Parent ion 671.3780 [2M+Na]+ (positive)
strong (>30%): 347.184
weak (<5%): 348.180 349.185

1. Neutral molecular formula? C19H24N4O
2. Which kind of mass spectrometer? Bruker timsTOF Pro 2
3. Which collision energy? 40 eV
4. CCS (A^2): 250.7
